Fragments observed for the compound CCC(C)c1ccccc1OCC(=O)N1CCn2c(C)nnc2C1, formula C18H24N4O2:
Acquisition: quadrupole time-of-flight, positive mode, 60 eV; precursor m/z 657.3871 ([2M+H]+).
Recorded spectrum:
137.0823	902	C6H9N4+
138.0810	33
139.0975	125	C6H11N4+
151.0975	84	C7H11N4+
163.1144	27
180.1012	287
273.1345	164	C14H17N4O2+
329.1975	999	C18H25N4O2+
